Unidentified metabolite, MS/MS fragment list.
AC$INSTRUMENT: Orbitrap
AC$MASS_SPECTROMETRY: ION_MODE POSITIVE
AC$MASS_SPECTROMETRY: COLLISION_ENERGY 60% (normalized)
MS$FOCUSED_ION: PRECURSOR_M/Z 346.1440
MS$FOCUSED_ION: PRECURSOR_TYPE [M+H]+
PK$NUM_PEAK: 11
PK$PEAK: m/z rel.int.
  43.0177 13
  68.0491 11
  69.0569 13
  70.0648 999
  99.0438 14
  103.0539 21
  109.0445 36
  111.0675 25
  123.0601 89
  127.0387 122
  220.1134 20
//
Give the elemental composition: C19H20FNO4
Tentative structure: O=c1cc(OC2CCN(C(=O)CCc3ccccc3F)C2)cc(C)o1
